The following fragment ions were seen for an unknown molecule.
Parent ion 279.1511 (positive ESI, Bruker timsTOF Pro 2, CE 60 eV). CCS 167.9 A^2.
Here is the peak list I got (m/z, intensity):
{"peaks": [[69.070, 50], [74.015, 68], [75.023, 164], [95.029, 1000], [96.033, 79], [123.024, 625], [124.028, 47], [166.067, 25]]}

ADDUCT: [M+H]+
NEUTRAL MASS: 278.1431
PRECURSOR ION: C15H20FN2O2+
FRAGMENTS: 123.024 C7H4FO+; 95.029 C6H4F+; 75.023 C6H3+; 74.015 C6H2+; 69.070 C5H9+
FORMULA: C15H19FN2O2
RDBE: 7
GROUPS: amide; benzene ring; aryl fluoride
SMILES: C=CC(C)(C)C(=O)NCCNC(=O)c1ccc(F)cc1
NAME: N-{2-[(4-fluorophenyl)formamido]ethyl}-2,2-dimethylbut-3-enamide
